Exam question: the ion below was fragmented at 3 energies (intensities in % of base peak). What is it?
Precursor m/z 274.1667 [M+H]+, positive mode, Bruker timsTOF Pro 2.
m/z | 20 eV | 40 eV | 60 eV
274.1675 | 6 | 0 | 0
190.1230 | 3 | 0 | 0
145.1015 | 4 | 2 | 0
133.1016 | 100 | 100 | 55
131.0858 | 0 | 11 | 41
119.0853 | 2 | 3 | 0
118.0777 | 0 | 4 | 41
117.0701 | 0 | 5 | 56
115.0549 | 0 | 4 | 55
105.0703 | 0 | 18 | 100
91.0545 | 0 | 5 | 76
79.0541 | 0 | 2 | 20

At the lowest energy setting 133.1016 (C10H13+) is the base peak; at the highest, 105.0703 (C8H9+) is.
1. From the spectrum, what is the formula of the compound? C14H19N5O
2. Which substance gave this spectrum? N-[1-(3,4-dimethylphenyl)ethyl]-2-(5-methyl-1H-1,2,3,4-tetrazol-1-yl)acetamide
3. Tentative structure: Cc1ccc(C(C)NC(=O)Cn2nnnc2C)cc1C
